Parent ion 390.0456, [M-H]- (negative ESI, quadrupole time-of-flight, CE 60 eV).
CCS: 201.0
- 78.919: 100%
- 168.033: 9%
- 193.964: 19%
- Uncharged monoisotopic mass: 391.0532
- Based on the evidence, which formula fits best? C17H18BrN3O3
- Formula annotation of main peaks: 78.919 Br-
- Diagnostic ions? 78.919 = bromide
- Key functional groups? carboxylic acid; amide; benzene ring; piperidine; pyrazole; aryl bromide
- Identify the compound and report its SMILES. Cc1cc(C(=O)N2CCC(C(=O)O)CC2)nn1-c1ccc(Br)cc1
- Molecule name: 1-[1-(4-bromophenyl)-5-methyl-1H-pyrazole-3-carbonyl]piperidine-4-carboxylic acid
